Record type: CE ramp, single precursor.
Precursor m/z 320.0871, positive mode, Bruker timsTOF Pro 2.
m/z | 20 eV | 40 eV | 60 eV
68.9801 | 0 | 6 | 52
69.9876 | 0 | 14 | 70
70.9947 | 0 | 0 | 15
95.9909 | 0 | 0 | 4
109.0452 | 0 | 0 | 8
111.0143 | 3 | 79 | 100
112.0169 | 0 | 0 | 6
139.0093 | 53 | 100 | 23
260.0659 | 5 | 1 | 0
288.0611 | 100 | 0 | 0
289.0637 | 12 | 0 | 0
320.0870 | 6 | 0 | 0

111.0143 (C5H5NS+) becomes the base peak at high energy, while 288.0611 (C14H11FN3OS+) holds that role at low energy.
adduct	[M+H]+
formula	C15H14FN3O2S
smiles	COCc1nc(C)c(-c2nc(-c3ccc(F)c(C)c3)no2)s1
